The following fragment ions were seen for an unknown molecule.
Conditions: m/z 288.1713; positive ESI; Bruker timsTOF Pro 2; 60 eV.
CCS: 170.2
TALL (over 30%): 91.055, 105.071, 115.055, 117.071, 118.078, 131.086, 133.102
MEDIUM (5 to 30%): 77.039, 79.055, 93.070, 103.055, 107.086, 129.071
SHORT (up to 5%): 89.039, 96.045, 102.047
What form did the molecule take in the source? [M+H]+
Formula: C16H21N3O2
Candidate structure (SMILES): c1(C)cc(C)cc(C(C)NC(=O)NCc2cc(C)no2)c1
